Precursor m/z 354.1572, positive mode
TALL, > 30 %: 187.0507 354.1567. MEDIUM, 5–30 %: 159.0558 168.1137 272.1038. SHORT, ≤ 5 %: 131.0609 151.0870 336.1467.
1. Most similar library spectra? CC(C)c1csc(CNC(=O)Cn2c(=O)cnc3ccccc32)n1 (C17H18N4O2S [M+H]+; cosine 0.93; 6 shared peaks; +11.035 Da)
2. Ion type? [M+H]+
3. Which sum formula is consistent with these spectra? C18H19N5O3
4. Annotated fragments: 187.0507 C10H7N2O2+; 168.1137 C8H14N3O+; 159.0558 C9H7N2O+
5. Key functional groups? amide; benzene ring; pyrazole
6. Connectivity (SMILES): Cn1nccc1C1OCCC1NC(=O)Cn1c(=O)cnc2ccccc21
7. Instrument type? Bruker timsTOF Pro 2
8. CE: 20 eV
9. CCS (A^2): 182.1
